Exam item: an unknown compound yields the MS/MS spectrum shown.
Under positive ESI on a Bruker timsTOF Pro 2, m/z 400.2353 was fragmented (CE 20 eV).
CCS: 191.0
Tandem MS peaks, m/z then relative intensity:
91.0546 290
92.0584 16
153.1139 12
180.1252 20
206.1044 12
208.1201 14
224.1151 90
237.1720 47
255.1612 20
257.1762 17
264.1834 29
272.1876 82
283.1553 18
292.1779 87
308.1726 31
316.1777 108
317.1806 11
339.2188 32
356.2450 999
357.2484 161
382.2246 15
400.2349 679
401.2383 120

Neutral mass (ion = [M+H]+): 400.2353 - 1.0073 = 399.2280 Da.
Formula: C21H29N5O3, +2.5 ppm, RDBE 10 (one of 53 candidates at 10 ppm).
Here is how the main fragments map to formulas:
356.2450 C20H30N5O+, loss of carbon dioxide (CO2)
316.1777 C16H22N5O2+, loss of C5H8O
292.1779 C14H22N5O2+, loss of C7H8O
224.1151 C9H14N5O2+, loss of C12H16O
91.0546 C7H7+, loss of C14H23N5O3; benzyl/tropylium
Explained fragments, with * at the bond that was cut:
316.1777 *N1CCC(c2n[nH]c(CNC(=O)OCc3ccccc3)n2)CC1
292.1779 *C(=O)NCc1nc(C2CCN(C(=O)CC(C)C)CC2)n[nH]1
224.1151 *OC(=O)NCc1nc(C2CCN(*)CC2)n[nH]1
91.0546 *Cc1ccccc1
Answer: C21H29N5O3, CC(C)CC(=O)N1CCC(c2n[nH]c(CNC(=O)OCc3ccccc3)n2)CC1
